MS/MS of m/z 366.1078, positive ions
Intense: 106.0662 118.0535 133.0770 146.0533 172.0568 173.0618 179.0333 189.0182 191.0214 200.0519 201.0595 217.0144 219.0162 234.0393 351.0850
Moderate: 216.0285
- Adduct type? [M+H]+
- Candidate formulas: C20H16FN3OS (+2.0 ppm), C10H17FN7O5P (-2.1 ppm), C12H20FN5O3S2 (+3.7 ppm), C9H16ClF4N7O2 (+4.1 ppm); 117 CHNOPSFCl formulas within 10 ppm
- Chemical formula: C20H16FN3OS
- Annotate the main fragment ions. 351.0850 C19H14FN3OS+
- Best-matching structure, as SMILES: CCc1ccnc(-c2nc3sc(C)c(-c4ccc(F)cc4)c3c(=O)[nH]2)c1
- MS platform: Bruker timsTOF Pro 2
- Collision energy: 60 eV
- CCS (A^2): 188.8
